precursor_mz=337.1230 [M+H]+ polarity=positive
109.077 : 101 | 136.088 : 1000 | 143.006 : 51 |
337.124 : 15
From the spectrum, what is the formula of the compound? C16H18ClFN4O
RDBE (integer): 9
Moieties: amide; secondary amine; benzene ring; pyrazole; aryl fluoride; aryl chloride
Identify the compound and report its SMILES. c1nn(C)c2c1C(C(=O)N(C)Cc1ccc(F)cc1Cl)NCC2
Instrument: Bruker timsTOF Pro 2
Energy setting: 20/40/60 eV combined
CCS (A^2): 177.7
